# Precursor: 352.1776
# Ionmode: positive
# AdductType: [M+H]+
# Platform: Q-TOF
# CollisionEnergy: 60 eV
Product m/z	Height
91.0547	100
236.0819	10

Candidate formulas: C16H22FN5O3 (-1.0 ppm), C19H21N5O2 (+2.3 ppm), C16H31ClNO3P (-7.6 ppm); 40 CHNOPSFCl formulas within 10 ppm. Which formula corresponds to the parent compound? C19H21N5O2. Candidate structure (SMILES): CN(C)C(=O)CCNC(=O)c1cnc2c(cnn2Cc2ccccc2)c1.
